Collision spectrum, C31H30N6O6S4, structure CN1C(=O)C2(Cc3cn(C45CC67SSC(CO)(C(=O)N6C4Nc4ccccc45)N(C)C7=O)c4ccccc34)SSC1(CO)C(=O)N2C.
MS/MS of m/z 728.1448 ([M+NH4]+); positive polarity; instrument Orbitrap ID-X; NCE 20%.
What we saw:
major: m/z 183.0767 284.1033 298.1190 300.1346 348.0471
moderate: m/z 281.1164 282.1242 299.1266 330.0913 364.0785 400.1535 645.1581
